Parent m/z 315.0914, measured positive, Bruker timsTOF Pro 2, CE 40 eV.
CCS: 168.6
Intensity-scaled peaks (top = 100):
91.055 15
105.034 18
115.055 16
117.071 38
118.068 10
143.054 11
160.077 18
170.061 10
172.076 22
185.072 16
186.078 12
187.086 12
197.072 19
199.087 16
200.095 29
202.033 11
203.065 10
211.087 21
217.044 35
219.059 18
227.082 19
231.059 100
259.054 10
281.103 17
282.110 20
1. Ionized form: [M+H]+
2. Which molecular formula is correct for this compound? C15H14N4O2S
3. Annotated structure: Cc1nnc(CSc2nc(=O)c(C)c(-c3ccccc3)[nH]2)o1
